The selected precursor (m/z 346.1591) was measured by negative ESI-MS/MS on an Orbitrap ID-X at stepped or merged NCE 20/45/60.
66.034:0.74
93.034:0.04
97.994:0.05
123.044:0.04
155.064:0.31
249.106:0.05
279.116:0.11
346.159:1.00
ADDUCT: [M-H]-
FORMULA: C18H25N3O2S
FRAGMENTS: 279.116 C14H19N2O2S-; 249.106 C13H17N2OS-; 66.034 C4H4N-
SMILES: CC(C)(C)c1csc(NC(=O)CC2(n3cccc3)CCOCC2)n1
NAME: N-(4-tert-butyl-1,3-thiazol-2-yl)-2-[4-(1H-pyrrol-1-yl)tetrahydro-2H-pyran-4-yl]acetamide
